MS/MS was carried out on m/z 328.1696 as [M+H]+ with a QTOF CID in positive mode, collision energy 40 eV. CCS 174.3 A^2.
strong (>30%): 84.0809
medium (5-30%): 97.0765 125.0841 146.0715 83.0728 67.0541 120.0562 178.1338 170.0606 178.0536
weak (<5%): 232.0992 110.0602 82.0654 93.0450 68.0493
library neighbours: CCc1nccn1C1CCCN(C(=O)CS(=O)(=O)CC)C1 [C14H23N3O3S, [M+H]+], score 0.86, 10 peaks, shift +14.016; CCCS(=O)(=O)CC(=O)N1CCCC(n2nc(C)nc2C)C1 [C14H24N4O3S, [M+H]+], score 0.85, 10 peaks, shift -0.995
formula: C15H25N3O3S
diagnostic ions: 84.0809 = tetrahydropyridinium (piperidine type)
groups: amide, sulfone, piperidine, imidazole
smiles: C1(n2ccnc2CC)CCCN(C(=O)CS(=O)(=O)CCC)C1
